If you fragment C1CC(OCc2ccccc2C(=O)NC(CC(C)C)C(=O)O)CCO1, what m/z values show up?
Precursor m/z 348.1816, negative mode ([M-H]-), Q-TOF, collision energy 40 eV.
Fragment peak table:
strong (>30%): 131.0379 [C8H5NO-] 132.0453 [C8H6NO-] 202.1237 [C13H16NO-]
medium (5-30%): 82.0658 [C5H8N-] 91.0556 [C7H7-] 101.0607 [C5H9O2-] 107.0505 [C7H7O-] 144.0457 [C9H6NO-] 190.1241 [C12H16NO-] 200.1083 [C13H14NO-] 245.1061 [C14H15NO3-]
weak (<5%): 77.0399 [C6H5-] 119.0480 157.0537 [C10H7NO-] 175.1142 [C12H15O-] 184.1123 [C13H14N-] 188.1068 [C12H14NO-] 302.1775 [C18H24NO3-] 348.1832 [C19H26NO5-]
CCS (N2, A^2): 188.4
